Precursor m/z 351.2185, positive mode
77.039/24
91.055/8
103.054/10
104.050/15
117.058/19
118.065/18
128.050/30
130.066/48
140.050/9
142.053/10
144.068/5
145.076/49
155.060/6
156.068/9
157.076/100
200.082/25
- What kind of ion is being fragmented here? [M+H]+
- Top-ranked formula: C21H26N4O
- Assign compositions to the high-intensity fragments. 200.082 C11H10N3O+; 157.076 C10H9N2+; 145.076 C9H9N2+; 130.066 C9H8N+; 128.050 C9H6N+; 118.065 C8H8N+; 117.058 C8H7N+; 77.039 C6H5+
- Which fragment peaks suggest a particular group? 77.039 = phenyl
- Tentative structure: O=C(NCc1cnn(-c2ccccc2)c1)NC1CC2CC1C1CCCC21
- MS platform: Bruker timsTOF Pro 2
- Energy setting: 60 eV
- Collision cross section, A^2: 197.5
